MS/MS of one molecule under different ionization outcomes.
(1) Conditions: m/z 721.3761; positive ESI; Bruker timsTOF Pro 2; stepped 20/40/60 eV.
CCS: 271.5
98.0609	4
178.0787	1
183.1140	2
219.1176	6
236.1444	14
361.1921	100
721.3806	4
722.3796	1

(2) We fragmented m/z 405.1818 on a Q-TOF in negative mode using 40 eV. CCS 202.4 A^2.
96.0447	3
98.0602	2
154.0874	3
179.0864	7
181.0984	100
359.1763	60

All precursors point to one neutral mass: 360.1844 from 721.3761 as [2M+H]+; 360.1836 from 405.1818 as [M+HCOO]-.
Formula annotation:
C23H24N2O2
Can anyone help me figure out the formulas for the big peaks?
from the [2M+H]+ precursor, 361.1921 C23H25N2O2+, 236.1444 C17H18N+, 219.1176 C17H15+, 98.0609 C5H8NO+
Give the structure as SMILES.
c1cccc2c1C1CC(CNC(=O)C3CCCC(=O)N3)C2c2ccccc21
